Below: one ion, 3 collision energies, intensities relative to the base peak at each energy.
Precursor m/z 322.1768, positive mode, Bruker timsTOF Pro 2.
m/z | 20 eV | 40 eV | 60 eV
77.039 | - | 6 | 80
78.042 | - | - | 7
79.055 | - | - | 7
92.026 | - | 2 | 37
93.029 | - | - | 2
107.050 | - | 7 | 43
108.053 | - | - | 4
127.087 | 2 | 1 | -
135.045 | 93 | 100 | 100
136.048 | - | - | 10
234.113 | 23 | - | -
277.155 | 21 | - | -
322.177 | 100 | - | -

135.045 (C8H7O2+) becomes the base peak at high energy, while 322.177 (C16H24N3O4+) holds that role at low energy.
adduct: [M+H]+
fragments: 277.155 C15H21N2O3+, 234.113 C13H16NO3+, 135.045 C8H7O2+, 107.050 C7H7O+, 77.039 C6H5+
formula: C16H23N3O4
smiles: COc1ccc(C(=O)N2CCOC(CN(C)CC(N)=O)C2)cc1
